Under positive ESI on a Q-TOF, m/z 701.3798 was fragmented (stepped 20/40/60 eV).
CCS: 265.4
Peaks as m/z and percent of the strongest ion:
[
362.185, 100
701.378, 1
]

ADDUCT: [2M+Na]+
FORMULA: C20H25N3O2
PRECURSOR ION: C40H50N6NaO4+
FRAGMENTS: 362.185 C20H25N3NaO2+
